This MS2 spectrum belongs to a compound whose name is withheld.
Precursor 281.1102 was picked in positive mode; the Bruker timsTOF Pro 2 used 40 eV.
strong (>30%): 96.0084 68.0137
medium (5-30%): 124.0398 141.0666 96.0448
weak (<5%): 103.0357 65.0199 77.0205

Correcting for [M+H]+, the parent compound comes out at 281.1102 - 1.0073 = 280.1029 Da.
The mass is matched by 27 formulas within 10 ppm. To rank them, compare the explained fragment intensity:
C11H15F3N2O3 -2.0 ppm, 100%
C14H14F2N2O2 +2.1 ppm, 100%
C11H18F2N2O2S -9.9 ppm, 100%
Tied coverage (C11H15F3N2O3 / C14H14F2N2O2). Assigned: C11H15F3N2O3 | -2.0 ppm | RDBE 4
Interpreting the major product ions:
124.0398 C6H6NO2+, loss of C5H10F3NO
103.0357 C5H5F2+, loss of C6H11FN2O3
96.0448 C5H6NO+, loss of C6H10F3NO2
96.0084 C4H2NO2+, loss of C7H14F3NO
65.0199 C2H3F2+, loss of C9H13FN2O3
Candidate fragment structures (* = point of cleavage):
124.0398 *C(=O)c1conc1CC
96.0448 *c1conc1CC
96.0084 *C(=O)c1conc1*
Annotated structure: 3-ethyl-N-(4,4,4-trifluoro-3-hydroxy-2-methylbutan-2-yl)-1,2-oxazole-4-carboxamide (C11H15F3N2O3), CCc1nocc1C(=O)NC(C)(C)C(O)C(F)(F)F
